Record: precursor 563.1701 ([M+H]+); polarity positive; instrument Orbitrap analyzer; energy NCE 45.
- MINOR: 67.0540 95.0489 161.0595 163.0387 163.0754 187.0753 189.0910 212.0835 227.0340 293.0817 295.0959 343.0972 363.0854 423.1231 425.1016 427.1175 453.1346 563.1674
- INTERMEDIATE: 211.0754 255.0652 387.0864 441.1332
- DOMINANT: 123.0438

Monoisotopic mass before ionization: 562.1628
Formulas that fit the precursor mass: C34H26O8 (+0.1 ppm), C26H32FN4O3PS2 (-1.6 ppm), C24H23F4N8O2P (+1.9 ppm), C29H27ClF4N2O3 (-3.2 ppm), C19H38F3O9PS2 (-3.3 ppm); 350 CHNOPSFCl formulas within 5 ppm
Provide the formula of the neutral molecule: C34H26O8
npclassifier: Shikimates and Phenylpropanoids / Isoflavonoids / 2-arylbenzofurans
Proposed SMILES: CC1=CC2c3c(O)cc(-c4cc5ccc(O)cc5o4)cc3OC3(c4ccc(O)cc4O)Oc4cc(O)ccc4C(C1)C23
Which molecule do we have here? Albanol A
Has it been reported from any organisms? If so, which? Morus alba, Morus lhou, Sorocea bonplandii and others
